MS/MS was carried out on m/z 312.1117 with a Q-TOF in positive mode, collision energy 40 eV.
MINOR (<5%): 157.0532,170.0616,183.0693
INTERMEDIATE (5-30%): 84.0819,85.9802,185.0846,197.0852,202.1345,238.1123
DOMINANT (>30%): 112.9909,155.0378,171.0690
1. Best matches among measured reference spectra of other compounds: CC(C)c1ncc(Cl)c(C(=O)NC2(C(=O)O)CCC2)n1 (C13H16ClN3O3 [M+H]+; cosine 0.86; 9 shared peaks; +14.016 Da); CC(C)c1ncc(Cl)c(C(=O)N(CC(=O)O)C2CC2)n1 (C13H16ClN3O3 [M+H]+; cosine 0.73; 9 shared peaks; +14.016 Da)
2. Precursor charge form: [M+H]+
3. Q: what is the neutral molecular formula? C14H18ClN3O3
4. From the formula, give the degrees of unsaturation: 7
5. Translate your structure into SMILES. CC(C)c1ncc(Cl)c(C(=O)N(C2CC2)C(C)C(=O)O)n1
